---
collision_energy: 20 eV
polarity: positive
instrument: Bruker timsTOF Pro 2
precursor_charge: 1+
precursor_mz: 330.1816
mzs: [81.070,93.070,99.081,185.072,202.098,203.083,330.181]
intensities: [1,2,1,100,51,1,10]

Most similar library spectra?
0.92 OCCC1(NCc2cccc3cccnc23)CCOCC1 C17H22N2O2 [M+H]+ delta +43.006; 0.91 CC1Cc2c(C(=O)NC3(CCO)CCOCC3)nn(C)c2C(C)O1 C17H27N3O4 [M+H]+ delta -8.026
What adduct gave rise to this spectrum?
[M+H]+
Exact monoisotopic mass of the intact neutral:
329.1739
Candidate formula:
C18H23N3O3
If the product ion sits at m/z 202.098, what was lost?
C7H12O2
Proposed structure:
O1CCC(CCO)(NC(=O)c2nc(C3CC3)n3ccccc23)CC1
